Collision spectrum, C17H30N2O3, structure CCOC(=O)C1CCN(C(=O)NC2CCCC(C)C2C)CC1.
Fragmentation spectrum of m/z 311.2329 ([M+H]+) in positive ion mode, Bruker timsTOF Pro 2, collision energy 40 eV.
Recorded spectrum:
-----
84.081   415 (C5H10N+)
94.066   75 (C6H8N+)
112.076   1000 (C6H10NO+)
128.071   37 (C6H10NO2+)
130.087   94 (C6H12NO2+)
156.102   31 (C8H14NO2+)
158.118   642 (C8H16NO2+)
-----
